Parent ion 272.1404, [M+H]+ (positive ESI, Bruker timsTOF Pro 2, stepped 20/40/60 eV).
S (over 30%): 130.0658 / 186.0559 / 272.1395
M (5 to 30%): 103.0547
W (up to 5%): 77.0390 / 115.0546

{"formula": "C15H17N3O2", "smiles": "Cc1c(C(=O)N2CCNCC2)c(O)nc2ccccc12"}
